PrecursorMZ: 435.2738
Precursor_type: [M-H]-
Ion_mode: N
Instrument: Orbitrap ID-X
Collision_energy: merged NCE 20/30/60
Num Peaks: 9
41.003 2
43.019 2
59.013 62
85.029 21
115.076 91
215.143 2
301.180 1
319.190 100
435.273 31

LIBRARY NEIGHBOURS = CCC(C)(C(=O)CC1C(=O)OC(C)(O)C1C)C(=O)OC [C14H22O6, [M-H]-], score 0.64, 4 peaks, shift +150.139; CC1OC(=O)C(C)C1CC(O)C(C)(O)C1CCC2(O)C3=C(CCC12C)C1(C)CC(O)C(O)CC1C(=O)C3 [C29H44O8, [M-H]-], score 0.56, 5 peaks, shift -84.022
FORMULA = C25H40O6
RDBE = 6
CLASS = Organic acids and derivatives > Hydroxy acids and derivatives > Medium-chain hydroxy acids and derivatives
SMILES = CCC(C)(C)C(=O)OC1CC(C)C=C2C=CC(C)C(CCC(O)CC(O)CC(=O)O)C21
NAME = Simvastatin acid
